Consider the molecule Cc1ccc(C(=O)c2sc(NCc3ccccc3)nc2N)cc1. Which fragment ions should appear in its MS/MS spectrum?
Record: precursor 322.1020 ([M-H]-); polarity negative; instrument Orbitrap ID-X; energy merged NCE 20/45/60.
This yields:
65.9979 9
102.0344 5
189.0243 47
190.0324 13
231.0461 8 C11H9N3OS-
322.1016 100 C18H16N3OS-
